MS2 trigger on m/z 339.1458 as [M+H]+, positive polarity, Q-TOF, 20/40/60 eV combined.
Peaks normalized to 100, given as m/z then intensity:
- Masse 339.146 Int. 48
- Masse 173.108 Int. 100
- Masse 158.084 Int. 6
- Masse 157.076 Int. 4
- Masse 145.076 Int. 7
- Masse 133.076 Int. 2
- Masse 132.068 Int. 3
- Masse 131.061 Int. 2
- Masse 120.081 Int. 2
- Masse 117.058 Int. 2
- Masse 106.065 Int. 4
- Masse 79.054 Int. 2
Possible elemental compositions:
C11H24ClN6O2P (-0.5 ppm), C18H18N4O3 (+1.9 ppm), C16H23N2O4P (-3.0 ppm), C14H22F3N2O2P (+4.2 ppm); 54 CHNOPSFCl formulas within 10 ppm
Deduce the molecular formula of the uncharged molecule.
C18H18N4O3
Best-matching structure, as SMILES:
Cc1ccc2c(c1)nc(CCNC(=O)c1ccc([N+](=O)[O-])cc1)n2C
